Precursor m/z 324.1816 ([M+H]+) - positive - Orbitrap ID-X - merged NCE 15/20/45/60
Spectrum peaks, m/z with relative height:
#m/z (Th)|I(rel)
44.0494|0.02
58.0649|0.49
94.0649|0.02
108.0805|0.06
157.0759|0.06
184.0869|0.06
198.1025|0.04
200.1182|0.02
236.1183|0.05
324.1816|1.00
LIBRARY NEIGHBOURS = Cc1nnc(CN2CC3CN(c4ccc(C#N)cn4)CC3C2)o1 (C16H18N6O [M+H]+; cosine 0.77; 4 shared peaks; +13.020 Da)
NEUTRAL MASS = 323.1746
FORMULA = C18H21N5O
FRAGMENTS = 236.1183 C15H14N3+, 184.0869 C11H10N3+, 157.0759 C10H9N2+, 108.0805 C7H10N+, 58.0649 C3H8N+
SMILES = c1ccc(-c2ccc(N3CC4CN(CC(N)=O)CC4C3)nn2)cc1
